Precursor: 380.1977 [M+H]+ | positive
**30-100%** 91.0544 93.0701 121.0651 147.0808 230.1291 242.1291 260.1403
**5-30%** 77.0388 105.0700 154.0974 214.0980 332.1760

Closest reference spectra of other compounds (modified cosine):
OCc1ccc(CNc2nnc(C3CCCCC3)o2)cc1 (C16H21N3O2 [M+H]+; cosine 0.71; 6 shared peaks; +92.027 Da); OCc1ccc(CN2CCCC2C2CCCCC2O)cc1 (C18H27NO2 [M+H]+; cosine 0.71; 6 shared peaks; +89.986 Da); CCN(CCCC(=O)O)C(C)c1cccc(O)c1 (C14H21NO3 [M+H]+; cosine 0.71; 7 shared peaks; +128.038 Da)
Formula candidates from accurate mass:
C19H26FN3O4 (-0.8 ppm), C10H28F2N7O4P (-1.1 ppm), C22H25N3O3 (+2.2 ppm), C19H27ClFN5 (-9.2 ppm), C14H26FN5O6 (+9.8 ppm); 58 CHNOPSFCl formulas within 10 ppm
Proposed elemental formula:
C22H25N3O3
For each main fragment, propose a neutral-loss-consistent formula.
260.1403 C14H18N3O2+; 242.1291 C14H16N3O+; 230.1291 C13H16N3O+; 147.0808 C10H11O+; 121.0651 C8H9O+; 93.0701 C7H9+; 91.0544 C7H7+; 77.0388 C6H5+
What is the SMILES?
CCn1c(C2OCCC2c2ccccc2)nn(Cc2ccc(CO)cc2)c1=O
MS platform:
Bruker timsTOF Pro 2
Which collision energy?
40 eV
Collision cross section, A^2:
188.2
